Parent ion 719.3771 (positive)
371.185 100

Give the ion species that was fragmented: [2M+Na]+
Monoisotopic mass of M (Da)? 348.1950
Deduce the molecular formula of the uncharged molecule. C21H24N4O
Exercise: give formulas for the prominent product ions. 371.185 C21H24N4NaO+
Instrument: Bruker timsTOF Pro 2
Which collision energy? 40 eV
CCS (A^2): 269.7
